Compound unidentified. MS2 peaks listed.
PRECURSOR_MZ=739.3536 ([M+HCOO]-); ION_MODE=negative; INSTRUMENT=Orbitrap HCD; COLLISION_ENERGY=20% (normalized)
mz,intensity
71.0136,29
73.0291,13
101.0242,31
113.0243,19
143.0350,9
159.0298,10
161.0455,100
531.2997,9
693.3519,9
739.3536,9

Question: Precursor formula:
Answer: C37H55O15-
Question: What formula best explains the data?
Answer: C36H54O13
Question: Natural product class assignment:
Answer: Terpenoids; Steroids
Question: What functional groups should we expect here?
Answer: lactone; aldehyde; alcohol; methoxy; glycoside; steroid-type tetracycle
Question: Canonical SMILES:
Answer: COC1CC(OC2CCC3(C=O)C(CCC4C3CCC3(C)C(C5=CC(=O)OC5)CCC43O)C2)OC(C)C1OC1OC(CO)C(O)C(O)C1O
Question: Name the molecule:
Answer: Boivinide c
Question: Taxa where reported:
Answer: Strophanthus boivinii
